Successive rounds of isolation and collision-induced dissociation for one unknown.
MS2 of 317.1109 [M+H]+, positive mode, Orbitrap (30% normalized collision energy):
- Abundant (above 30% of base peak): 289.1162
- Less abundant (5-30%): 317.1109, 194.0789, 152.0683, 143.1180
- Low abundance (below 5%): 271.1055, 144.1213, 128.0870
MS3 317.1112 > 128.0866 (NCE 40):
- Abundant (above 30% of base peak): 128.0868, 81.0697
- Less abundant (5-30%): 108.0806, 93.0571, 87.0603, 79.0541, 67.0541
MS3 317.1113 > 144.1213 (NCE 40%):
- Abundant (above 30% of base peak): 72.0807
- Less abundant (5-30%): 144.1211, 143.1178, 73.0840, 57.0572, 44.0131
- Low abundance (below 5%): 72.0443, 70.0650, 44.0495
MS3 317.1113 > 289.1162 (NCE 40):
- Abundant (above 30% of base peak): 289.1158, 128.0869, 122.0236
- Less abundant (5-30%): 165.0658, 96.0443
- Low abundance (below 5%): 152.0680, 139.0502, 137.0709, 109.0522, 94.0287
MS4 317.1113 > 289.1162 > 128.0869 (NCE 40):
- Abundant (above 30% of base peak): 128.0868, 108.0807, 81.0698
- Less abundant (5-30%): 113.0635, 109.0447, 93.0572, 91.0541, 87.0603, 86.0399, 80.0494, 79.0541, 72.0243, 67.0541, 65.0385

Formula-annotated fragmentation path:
C14H16F3N2O3+ -(C7H5F2NO3)-> C7H11FN+
C14H16F3N2O3+ -(CO)-> C13H16F3N2O2+ -(C6H5F2NO2)-> C7H11FN+
Based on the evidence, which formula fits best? C14H15F3N2O3
Give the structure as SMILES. CC1(C)C(C(F)(F)F)CCN1C(=O)c1ccnc(C(=O)O)c1
